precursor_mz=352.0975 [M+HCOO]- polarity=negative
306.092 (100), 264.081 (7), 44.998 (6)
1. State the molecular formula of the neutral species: C14H17N3O3S
2. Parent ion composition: C15H18N3O5S-
3. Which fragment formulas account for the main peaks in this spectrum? 306.092 C14H16N3O3S-, 264.081 C12H14N3O2S-, 44.998 CHO2-
4. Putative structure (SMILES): COC(=O)c1cnc(NCCCNC(C)=O)c2ccsc12
5. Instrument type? Orbitrap ID-X
6. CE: NCE 20
